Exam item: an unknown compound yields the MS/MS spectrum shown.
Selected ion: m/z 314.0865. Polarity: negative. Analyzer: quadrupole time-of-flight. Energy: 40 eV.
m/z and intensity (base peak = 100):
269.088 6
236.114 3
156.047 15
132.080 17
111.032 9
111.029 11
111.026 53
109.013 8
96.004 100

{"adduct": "[M-H]-", "formula": "C17H17NO3S", "smiles": "Cc1cc(C(=O)Nc2ccc(C3CC3C(=O)O)cc2)c(C)s1", "name": "rac-(1R,2R)-2-[4-(2,5-dimethylthiophene-3-amido)phenyl]cyclopropane-1-carboxylic acid"}
